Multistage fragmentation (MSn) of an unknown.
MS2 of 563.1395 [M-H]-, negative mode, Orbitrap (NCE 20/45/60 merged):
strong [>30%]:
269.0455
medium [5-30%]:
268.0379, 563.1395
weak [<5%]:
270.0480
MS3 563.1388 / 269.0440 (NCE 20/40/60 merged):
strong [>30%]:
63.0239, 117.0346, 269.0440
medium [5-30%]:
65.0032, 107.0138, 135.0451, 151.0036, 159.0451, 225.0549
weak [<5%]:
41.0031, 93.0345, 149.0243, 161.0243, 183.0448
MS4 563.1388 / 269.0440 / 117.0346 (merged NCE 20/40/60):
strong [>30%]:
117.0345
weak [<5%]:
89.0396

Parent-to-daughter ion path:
C26H27O14-, minus C11H18O9 gives C15H9O5-, minus C7H4O4 gives C8H5O-
- Elemental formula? C26H28O14
- What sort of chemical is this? Flavonoids / Flavonoid glycosides
- Natural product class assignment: Shikimates and Phenylpropanoids; Flavonoids; Flavones
- Write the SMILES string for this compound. O=c1cc(-c2ccc(O)cc2)oc2cc(OC3OC(CO)C(O)C(O)C3OC3OCC(O)(CO)C3O)cc(O)c12
- Compound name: apiin
- In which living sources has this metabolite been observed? Petroselinum crispum, Linum salsoloides and 3 more
